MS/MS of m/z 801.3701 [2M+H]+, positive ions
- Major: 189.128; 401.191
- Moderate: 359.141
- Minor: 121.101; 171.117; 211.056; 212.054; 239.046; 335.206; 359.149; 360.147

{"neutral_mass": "400.1821", "formula": "C22H28N2O3S", "groups": "amide, aniline nitrogen, sulfonamide, benzene ring", "smiles": "CC(C)c1ccc(C(=O)Nc2ccc(N3CCCS3(=O)=O)cc2)c(C(C)C)c1", "name": "N-[4-(1,1-dioxo-1lambda6,2-thiazolidin-2-yl)phenyl]-2,4-bis(propan-2-yl)benzamide", "instrument": "Bruker timsTOF Pro 2", "collision_energy": "60 eV", "ccs": "290.0"}
